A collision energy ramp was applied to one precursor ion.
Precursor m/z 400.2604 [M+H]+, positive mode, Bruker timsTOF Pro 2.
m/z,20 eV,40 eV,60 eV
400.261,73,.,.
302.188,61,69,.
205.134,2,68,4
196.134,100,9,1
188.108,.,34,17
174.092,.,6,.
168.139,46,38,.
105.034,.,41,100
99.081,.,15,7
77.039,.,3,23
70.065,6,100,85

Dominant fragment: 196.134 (C11H18NO2+) at low energy, 105.034 (C7H5O+) at high energy.
Which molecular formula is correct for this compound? C23H33N3O3
Report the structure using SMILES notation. CC(C)(C)CC(=O)N1CCCC1C(=O)NC1CCN(C(=O)c2ccccc2)CC1
